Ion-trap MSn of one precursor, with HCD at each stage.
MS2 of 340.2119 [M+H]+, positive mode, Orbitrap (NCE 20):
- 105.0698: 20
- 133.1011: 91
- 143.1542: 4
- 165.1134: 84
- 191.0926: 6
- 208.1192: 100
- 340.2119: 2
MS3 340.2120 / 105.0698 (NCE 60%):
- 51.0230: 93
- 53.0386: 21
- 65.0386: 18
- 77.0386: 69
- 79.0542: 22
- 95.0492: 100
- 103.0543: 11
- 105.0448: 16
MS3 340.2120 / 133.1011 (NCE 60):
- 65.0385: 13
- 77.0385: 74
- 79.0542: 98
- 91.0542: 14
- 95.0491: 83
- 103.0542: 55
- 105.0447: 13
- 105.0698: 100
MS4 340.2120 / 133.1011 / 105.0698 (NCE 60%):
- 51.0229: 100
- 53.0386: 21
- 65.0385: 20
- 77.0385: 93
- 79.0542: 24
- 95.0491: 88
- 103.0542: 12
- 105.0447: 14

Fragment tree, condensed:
C19H26N5O+, minus C11H17N5O gives C8H9+
C19H26N5O+, minus C9H13N5O gives C10H13+, minus C2H4 gives C8H9+
Composition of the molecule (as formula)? C19H25N5O. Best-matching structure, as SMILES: CCC(NC(=O)N1CCN(c2cccnn2)CC1)c1ccc(C)cc1.
